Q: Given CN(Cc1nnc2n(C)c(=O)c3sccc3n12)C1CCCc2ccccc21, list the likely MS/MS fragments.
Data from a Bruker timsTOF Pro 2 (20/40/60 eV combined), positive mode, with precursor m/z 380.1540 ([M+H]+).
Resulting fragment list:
strong (>30%): 131.0862
medium (5-30%): 91.0544 174.1295 380.1574
weak (<5%): 115.0549 129.0707 174.1244
CCS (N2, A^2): 176.6
